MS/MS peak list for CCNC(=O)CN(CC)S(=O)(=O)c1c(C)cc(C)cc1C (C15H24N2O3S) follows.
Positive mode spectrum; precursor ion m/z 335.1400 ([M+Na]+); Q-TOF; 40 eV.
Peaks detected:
TALL (over 30%): 95.035, 137.069
MEDIUM (5 to 30%): 151.085
SHORT (up to 5%): 80.048, 138.068
CCS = 178.6
